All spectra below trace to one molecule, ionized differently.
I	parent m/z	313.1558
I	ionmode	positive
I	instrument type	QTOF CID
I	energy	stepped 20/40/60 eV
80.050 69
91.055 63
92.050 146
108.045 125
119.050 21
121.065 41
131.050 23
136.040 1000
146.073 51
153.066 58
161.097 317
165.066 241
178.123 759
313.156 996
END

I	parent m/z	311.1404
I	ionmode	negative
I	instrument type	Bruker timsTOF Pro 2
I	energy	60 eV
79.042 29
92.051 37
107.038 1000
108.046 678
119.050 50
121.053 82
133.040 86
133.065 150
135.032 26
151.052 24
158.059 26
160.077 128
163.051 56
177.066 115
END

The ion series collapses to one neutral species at 312.1485 from 313.1558 as [M+H]+, 312.1477 from 311.1404 as [M-H]-.
Q: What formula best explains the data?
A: C18H20N2O3
Q: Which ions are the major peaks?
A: from the [M-H]- precursor, 177.066 C9H9N2O2-; 160.077 C10H10NO-; 133.065 C9H9O-; 108.046 C6H6NO-; 107.038 C6H5NO-
Q: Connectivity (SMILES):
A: COc1ccccc1C1CCN(C(=O)c2cncc(C)c2O)C1
